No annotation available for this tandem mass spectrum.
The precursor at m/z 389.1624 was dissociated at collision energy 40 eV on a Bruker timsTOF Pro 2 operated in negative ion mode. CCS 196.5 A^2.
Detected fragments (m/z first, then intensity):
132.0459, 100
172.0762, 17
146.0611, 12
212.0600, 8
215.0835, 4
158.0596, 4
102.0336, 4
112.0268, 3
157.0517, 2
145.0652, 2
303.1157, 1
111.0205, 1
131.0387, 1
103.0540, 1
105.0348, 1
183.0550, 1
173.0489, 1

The [M-H]- assignment implies a neutral mass of 389.1624 + 1.0073 = 390.1697 Da.
109 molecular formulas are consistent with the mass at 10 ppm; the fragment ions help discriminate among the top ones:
C15H22N10OS -0.5 ppm, 100%
C22H22N4O3 +1.2 ppm, 100%
C19H23FN4O4 -1.7 ppm, 100%
Equal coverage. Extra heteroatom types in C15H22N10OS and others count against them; C22H22N4O3 stands (+1.2 ppm, RDBE 14).
How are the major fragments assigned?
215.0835 C12H11N2O2-, loss of C10H10N2O
172.0762 C11H10NO-, loss of C11H11N3O2
158.0596 C10H8NO-, loss of C12H13N3O2
146.0611 C9H8NO-, loss of C13H13N3O2
132.0459 C8H6NO-, loss of C14H15N3O2
Fragment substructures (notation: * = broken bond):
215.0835 *C(C)NC(=O)C(*)N1Cc2ccccc2C1=O
172.0762 *C(C)NC(=O)C(*)Cc1ccccc1
158.0596 *CC(*)N1Cc2ccccc2C1=O
132.0459 *N1Cc2ccccc2C1=O
The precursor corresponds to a C22H22N4O3 species with structure Cc1noc(C(C)NC(=O)C(Cc2ccccc2)N2Cc3ccccc3C2=O)n1.
